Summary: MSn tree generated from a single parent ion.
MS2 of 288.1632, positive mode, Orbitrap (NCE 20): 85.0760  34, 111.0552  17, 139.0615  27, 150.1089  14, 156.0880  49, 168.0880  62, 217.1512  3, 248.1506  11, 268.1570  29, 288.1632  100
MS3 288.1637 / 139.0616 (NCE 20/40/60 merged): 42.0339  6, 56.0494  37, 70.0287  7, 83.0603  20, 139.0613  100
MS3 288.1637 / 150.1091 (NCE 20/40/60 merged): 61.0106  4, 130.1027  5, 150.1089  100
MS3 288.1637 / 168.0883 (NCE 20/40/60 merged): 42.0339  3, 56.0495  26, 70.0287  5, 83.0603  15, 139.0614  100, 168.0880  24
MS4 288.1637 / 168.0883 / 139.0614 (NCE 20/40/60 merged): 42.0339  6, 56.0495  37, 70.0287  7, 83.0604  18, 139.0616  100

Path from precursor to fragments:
C12H20F2N5O+, minus C7H13F2N gives C5H7N4O+
C12H20F2N5O+, minus C5H6N4O gives C7H14F2N+
C12H20F2N5O+, minus C6H10F2 gives C6H10N5O+, minus CH3N gives C5H7N4O+
adduct	[M+H]+
formula	C12H19F2N5O
smiles	Cc1c(NC(=O)NCC2CCCCC2(F)F)nnn1C
